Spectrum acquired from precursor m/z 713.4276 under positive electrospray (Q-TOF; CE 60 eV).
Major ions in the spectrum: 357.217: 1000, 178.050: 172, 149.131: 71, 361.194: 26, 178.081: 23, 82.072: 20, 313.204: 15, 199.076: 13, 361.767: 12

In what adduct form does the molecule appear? [2M+H]+. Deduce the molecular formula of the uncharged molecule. C21H28N2O3. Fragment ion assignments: 357.217 C21H29N2O3+; 178.050 C9H8NO3+; 149.131 C11H17+. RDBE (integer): 9. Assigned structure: CN(CC12CC3CC(CC(C3)C1)C2)C(=O)c1ccc(OCC(N)=O)cc1.
